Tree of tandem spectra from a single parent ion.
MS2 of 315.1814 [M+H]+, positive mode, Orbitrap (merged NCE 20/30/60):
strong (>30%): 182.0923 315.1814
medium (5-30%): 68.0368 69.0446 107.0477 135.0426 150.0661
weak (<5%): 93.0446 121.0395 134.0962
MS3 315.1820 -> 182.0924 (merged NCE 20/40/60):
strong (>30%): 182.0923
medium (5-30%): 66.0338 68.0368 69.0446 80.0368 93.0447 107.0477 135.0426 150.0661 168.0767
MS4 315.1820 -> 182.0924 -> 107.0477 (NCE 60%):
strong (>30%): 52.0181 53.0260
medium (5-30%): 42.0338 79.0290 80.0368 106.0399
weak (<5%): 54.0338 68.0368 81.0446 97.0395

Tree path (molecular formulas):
C17H23N4O2+ -(C9H11N)-> C8H12N3O2+ -(C3H7O2)-> C5H5N3+
Q: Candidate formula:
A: C17H22N4O2
Q: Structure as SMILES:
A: c1cncc(C2N(c3cc(OC)nc(COC)n3)CC2(C)C)c1
